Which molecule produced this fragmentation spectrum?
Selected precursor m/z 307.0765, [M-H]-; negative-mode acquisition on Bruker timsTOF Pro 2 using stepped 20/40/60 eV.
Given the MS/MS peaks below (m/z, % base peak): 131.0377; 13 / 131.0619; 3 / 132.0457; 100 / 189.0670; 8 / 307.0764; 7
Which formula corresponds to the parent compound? C14H16N2O4S. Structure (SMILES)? Cc1cc(C#N)ccc1OCC(=O)NC1CCS(=O)(=O)C1.
